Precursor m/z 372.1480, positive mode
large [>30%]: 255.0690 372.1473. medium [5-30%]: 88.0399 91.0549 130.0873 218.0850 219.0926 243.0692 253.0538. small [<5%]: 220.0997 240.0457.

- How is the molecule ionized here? [M+H]+
- Neutral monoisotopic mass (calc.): 371.1401
- Identify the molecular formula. C20H22ClN3O2
- Fragmentation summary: 255.0690 C15H12ClN2+, 253.0538 C15H10ClN2+, 243.0692 C14H12ClN2+, 220.0997 C15H12N2+, 219.0926 C15H11N2+, 130.0873 C6H12NO2+, 91.0549 C7H7+, 88.0399 C3H6NO2+
- Functional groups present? carboxylic acid, tertiary amine, benzene ring, imidazole, aryl chloride
- Connectivity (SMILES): CC(C)N(CC(=O)O)Cc1nc2cc(Cl)ccc2n1Cc1ccccc1
- MS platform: Bruker timsTOF Pro 2
- Energy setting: 20/40/60 eV combined
- Collision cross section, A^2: 187.8
